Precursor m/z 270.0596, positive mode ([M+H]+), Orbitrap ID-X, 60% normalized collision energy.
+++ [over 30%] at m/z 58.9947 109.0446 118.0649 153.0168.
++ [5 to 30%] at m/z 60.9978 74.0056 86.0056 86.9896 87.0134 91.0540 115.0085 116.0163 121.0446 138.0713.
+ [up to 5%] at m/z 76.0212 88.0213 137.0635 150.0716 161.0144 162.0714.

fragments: 153.0168 C8H6FS+, 138.0713 C8H9FN+, 118.0649 C8H8N+, 115.0085 C4H5NOS+, 109.0446 C7H6F+, 91.0540 C7H7+, 87.0134 C3H5NS+, 58.9947 C2H3S+
formula: C12H12FNO3S
rdbe: 7
smiles: O=C(O)C1CSC(Cc2ccccc2F)C(=O)N1
